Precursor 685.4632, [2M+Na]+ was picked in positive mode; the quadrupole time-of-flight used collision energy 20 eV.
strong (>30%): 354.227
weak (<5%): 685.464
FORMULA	C18H29N5O
FRAGMENTS	354.227 C18H29N5NaO+
